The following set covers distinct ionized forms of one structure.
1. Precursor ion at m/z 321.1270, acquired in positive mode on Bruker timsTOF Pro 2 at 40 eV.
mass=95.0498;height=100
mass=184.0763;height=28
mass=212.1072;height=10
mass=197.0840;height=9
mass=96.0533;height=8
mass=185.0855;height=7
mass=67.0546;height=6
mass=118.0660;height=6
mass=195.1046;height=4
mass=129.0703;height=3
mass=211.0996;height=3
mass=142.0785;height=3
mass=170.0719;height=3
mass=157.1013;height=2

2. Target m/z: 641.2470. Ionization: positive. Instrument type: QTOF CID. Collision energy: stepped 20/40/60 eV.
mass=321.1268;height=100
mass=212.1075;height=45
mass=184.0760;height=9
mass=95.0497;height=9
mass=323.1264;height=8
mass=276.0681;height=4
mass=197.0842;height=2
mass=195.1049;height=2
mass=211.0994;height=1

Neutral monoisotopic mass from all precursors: 320.1197 from 321.1270 as [M+H]+; 320.1199 from 641.2470 as [2M+H]+.
Q: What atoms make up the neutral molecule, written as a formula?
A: C16H20N2O3S
Q: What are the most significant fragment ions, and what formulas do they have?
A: from the [2M+H]+ precursor, 321.1268 C16H21N2O3S+, 212.1075 C14H14NO+, 184.0760 C12H10NO+, 95.0497 C6H7O+
Q: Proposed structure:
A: CCNS(=O)(=O)c1ccc2c(c1)N(C(=O)C1=CCCC1)CC2
